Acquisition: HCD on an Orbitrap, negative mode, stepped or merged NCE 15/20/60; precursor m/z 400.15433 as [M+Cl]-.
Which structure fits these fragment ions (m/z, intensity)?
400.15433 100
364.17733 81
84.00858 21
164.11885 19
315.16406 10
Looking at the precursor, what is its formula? C20H23ClN5O2-. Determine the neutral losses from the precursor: ClH (hydrogen chloride) to 364.17733. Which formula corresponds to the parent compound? C20H23N5O2. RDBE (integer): 12. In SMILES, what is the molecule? [nH]1nc(C2CCCN(C(=O)Cn3cc(C(N)=O)c4ccccc43)C2)cc1C.
